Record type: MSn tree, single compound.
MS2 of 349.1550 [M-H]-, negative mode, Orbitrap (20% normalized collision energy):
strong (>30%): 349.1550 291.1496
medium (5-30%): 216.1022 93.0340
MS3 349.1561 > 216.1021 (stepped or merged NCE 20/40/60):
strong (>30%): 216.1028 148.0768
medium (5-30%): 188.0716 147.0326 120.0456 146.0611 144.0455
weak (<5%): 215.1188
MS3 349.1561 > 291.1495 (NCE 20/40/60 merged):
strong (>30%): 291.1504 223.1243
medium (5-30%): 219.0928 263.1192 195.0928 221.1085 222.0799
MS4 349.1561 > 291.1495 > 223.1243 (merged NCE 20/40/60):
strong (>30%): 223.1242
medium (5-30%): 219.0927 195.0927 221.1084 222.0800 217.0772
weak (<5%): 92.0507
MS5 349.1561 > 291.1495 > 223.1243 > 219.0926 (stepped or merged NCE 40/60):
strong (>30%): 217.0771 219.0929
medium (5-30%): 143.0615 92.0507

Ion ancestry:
C21H21N2O3- -(C2H2O2)-> C19H19N2O- -(C4H4O)-> C15H15N2- -(H4)-> C15H11N2-
Elemental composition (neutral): C21H22N2O3. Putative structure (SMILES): O=C(COc1ccccc1)Nc1ccc2c(c1)N(C(=O)C1CC1)CCC2.
